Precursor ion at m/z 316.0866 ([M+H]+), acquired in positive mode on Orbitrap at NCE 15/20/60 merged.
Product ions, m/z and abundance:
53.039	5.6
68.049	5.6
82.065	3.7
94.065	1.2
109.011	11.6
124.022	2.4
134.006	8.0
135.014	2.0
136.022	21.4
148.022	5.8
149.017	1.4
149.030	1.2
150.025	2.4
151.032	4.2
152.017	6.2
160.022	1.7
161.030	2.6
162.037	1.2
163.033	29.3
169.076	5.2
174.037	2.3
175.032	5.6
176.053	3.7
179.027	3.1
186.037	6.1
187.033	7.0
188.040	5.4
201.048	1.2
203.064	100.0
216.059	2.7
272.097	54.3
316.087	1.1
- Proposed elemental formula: C14H13N5O2S
- What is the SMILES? O=C(O)c1cn(C2CCN(c3nc4ccccc4s3)C2)nn1
